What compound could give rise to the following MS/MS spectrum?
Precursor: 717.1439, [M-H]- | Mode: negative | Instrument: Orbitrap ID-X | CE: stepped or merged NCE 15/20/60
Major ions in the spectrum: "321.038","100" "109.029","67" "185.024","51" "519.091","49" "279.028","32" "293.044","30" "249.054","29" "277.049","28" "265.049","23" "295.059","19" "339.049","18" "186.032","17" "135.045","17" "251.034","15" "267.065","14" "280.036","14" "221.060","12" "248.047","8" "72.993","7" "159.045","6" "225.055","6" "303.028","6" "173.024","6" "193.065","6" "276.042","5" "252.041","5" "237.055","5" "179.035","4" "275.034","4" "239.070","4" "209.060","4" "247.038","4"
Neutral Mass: 718.1534
Formula: C36H30O16
Rdbe: 22
Groups: carboxylic acid, ester, phenol, benzene ring
Smiles: O=C(C=Cc1ccc(O)c2c1C(C(=O)OC(Cc1ccc(O)c(O)c1)C(=O)O)C(c1ccc(O)c(O)c1)O2)OC(Cc1ccc(O)c(O)c1)C(=O)O
Name: Salvianolic acid B
Reported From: Salvia miltiorrhiza, Salvia yunnanensis and 12 more
